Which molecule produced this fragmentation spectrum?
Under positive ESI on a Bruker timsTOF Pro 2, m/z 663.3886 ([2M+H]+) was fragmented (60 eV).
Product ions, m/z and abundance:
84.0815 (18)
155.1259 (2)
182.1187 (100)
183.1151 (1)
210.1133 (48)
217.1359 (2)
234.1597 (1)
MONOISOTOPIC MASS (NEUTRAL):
331.1896
Can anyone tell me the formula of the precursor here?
C36H51N6O6+
Which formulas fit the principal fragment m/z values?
210.1133 C11H16NO3+; 182.1187 C10H16NO2+; 84.0815 C5H10N+
Write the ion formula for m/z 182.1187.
C10H16NO2+
Diagnostic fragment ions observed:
84.0815 = tetrahydropyridinium (piperidine type)
Chemical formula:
C18H25N3O3
Rings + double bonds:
8
Functional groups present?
amide; pyridine; piperidine
Any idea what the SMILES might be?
CN(Cc1ccncc1)C(=O)C1CCCCN1C(=O)C1CCCO1
